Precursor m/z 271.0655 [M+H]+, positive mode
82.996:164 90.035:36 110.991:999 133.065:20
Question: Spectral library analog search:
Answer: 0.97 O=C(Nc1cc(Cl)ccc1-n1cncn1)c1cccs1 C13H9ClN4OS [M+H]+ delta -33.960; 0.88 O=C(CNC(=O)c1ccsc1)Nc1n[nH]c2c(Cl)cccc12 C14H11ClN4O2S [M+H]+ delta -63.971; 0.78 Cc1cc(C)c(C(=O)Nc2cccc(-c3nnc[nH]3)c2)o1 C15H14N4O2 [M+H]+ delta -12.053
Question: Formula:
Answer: C13H10N4OS
Question: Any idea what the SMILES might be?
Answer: O=C(Nc1ccccc1-n1cncn1)c1cccs1
Question: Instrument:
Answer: Bruker timsTOF Pro 2
Question: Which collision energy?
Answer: 60 eV
Question: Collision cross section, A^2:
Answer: 159.8
